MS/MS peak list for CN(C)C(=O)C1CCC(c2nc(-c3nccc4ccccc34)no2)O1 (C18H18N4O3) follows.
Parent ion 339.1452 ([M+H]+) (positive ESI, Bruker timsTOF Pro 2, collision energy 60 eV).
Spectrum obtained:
ABUNDANT: 72.045,128.050
LESS ABUNDANT: 69.034,97.030,98.061,101.039,114.092,155.061,170.072
LOW ABUNDANCE: 70.067,71.051,71.073,77.040,142.087
CCS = 172.4
